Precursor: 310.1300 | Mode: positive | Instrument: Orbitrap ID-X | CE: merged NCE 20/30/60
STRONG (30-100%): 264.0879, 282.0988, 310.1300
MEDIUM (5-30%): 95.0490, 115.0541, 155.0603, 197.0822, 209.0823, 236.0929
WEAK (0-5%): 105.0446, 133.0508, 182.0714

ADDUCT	[M+H]+
FORMULA	C16H15N5O2
PRECURSOR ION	C16H16N5O2+
NEUTRAL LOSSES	C2H4 (ethylene) to 282.0988; C2H6O (ethanol) to 264.0879
SMILES	CCOC(=O)c1cnn(-c2ccc(-c3ccccc3)nn2)c1N
